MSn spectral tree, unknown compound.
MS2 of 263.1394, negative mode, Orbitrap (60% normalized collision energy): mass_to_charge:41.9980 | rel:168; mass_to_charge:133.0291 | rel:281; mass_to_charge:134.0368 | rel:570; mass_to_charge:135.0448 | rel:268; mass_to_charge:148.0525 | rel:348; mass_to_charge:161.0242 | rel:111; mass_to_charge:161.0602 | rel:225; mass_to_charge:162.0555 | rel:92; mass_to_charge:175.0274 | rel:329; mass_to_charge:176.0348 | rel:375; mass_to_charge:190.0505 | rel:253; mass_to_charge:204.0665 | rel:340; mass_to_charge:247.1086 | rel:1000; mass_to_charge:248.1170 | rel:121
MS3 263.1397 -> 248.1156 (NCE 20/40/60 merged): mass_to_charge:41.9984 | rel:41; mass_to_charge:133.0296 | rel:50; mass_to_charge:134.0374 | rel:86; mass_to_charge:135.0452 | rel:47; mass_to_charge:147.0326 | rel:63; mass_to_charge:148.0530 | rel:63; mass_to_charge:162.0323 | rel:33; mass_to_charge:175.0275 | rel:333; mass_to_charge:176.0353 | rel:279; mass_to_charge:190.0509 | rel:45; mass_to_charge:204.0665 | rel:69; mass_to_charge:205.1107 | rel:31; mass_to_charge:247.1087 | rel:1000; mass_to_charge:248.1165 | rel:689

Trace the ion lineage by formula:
C14H19N2O3- -(CH3)-> C13H16N2O3-
Question: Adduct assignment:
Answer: [M-H]-
Question: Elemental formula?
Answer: C14H20N2O3
Question: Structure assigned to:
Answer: Feruloylputrescine
Question: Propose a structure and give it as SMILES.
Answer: N(CCCCN)C(=O)C=Cc1ccc(O)c(OC)c1
Question: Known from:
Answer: Solanum tuberosum, Nicotiana tabacum
